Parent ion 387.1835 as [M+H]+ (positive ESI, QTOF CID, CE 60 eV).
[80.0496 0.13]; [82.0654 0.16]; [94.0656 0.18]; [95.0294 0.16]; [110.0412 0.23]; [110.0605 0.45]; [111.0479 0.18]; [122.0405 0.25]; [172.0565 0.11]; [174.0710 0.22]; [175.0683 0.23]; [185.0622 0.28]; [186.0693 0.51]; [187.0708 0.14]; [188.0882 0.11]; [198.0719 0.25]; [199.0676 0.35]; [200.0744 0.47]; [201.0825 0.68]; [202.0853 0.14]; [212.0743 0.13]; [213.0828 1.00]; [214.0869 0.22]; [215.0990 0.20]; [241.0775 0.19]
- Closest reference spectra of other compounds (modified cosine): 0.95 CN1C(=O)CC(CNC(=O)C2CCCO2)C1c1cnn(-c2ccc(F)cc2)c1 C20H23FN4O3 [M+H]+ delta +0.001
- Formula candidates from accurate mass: C19H30O6S (-0.2 ppm), C20H23FN4O3 (+2.1 ppm), C18H25F3N4S (+2.6 ppm), C13H26N10S2 (-5.5 ppm); 90 CHNOPSFCl formulas within 10 ppm
- Provide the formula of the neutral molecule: C20H23FN4O3
- What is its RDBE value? 11
- Substructures: amide; lactam; benzene ring; pyrazole; aryl fluoride
- SMILES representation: CN1C(=O)CC(CNC(=O)C2CCOC2)C1c1cnn(-c2ccc(F)cc2)c1
